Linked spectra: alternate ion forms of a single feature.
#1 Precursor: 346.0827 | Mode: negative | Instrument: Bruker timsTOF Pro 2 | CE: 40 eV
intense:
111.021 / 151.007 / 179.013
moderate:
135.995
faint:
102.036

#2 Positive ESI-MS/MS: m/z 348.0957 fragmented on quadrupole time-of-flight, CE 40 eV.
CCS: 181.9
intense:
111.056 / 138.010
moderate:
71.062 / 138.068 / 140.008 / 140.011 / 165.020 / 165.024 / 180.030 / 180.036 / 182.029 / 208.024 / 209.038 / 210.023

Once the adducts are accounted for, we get 347.0900 from 346.0827 as [M-H]-; 347.0884 from 348.0957 as [M+H]+.
Question: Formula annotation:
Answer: C14H14ClN7O2
Question: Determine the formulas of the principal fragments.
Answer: from the [M-H]- precursor, 179.013 C7H4ClN4-
Question: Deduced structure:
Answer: Cc1noc(C(C)NC(=O)Cn2nnc(-c3ccc(Cl)cc3)n2)n1
